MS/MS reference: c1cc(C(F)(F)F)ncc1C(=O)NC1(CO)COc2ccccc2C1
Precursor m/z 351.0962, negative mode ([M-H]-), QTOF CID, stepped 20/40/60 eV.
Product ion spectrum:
strong (>30%): 189.028 [C7H4F3N2O-] 351.097 [C17H14F3N2O3-]
medium (5-30%): 146.022 [C6H3F3N-] 215.044 [C9H6F3N2O-] 321.086 [C16H12F3N2O2-] 333.086 [C17H12F3N2O2-]
weak (<5%): 133.066 [C9H9O-] 161.061 [C10H9O2-]
CCS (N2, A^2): 187.8
